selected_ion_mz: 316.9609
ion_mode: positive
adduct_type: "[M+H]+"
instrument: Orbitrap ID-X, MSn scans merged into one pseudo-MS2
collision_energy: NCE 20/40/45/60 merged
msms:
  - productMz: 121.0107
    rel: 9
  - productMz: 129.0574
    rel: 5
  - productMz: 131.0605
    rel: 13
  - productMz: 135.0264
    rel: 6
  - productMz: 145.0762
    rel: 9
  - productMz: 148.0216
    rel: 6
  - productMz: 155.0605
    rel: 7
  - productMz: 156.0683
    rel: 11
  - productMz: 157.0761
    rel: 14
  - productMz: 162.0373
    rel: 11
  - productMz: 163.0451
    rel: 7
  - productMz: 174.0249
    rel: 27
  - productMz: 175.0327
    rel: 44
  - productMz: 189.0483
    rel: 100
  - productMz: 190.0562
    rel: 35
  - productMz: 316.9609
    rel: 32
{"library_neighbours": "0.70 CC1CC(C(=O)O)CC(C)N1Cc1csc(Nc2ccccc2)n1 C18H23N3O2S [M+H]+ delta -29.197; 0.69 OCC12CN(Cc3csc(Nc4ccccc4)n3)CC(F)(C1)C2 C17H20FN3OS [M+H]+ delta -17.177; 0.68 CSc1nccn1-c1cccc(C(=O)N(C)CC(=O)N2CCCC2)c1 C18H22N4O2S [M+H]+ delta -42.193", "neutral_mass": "315.9531", "formula": "C10H9IN2S", "fragments": "190.0562 C10H10N2S+; 189.0483 C10H9N2S+; 175.0327 C9H7N2S+; 174.0249 C9H6N2S+", "neutral_losses": "I (an iodine radical) to 190.0562; HI (hydrogen iodide) to 189.0483", "smiles": "c1(C)sc(C)c(-c2ccncn2)c1I"}
